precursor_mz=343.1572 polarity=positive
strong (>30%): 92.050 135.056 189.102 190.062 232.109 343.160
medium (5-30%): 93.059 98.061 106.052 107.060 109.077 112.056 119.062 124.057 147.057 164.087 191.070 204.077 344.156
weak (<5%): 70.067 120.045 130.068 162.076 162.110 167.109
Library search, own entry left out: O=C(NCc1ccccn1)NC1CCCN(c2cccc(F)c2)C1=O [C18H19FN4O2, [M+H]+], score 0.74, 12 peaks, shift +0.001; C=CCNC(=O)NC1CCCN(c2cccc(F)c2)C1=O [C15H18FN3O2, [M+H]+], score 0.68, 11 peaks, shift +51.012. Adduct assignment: [M+H]+. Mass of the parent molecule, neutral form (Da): 342.1492. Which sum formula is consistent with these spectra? C18H19FN4O2. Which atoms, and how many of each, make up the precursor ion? C18H20FN4O2+. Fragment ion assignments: 232.109 C12H14N3O2+; 190.062 C9H8N3O2+; 189.102 C11H13N2O+. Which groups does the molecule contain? lactam; urea; benzene ring; pyridine; aryl fluoride. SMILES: O=C(NCc1ccncc1)NC1CCCN(c2cccc(F)c2)C1=O. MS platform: Bruker timsTOF Pro 2. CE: 40 eV. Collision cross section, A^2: 171.6.
